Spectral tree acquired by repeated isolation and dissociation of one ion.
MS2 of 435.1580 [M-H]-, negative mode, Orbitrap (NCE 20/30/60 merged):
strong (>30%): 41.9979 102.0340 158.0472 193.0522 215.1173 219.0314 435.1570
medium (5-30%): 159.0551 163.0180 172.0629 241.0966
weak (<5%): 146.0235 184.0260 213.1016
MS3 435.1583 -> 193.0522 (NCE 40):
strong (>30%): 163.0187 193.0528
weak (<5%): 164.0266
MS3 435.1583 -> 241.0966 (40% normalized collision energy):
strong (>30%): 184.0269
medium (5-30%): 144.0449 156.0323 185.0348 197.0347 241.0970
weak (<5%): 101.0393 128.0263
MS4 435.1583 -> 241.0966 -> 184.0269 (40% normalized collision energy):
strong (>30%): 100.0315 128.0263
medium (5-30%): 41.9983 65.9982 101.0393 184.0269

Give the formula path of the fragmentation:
C24H24ClN4O2- -(C10H11ClN2)-> C14H13N2O2- -(C4H9)-> C10H4N2O2-
Proposed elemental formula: C24H25ClN4O2. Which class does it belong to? Organoheterocyclic compounds > Diazanaphthalenes > Benzodiazines. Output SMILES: c1(CCNC(=O)Cc2nn(CC(C)C)c(=O)c3ccccc23)c[nH]c2ccc(Cl)cc12.
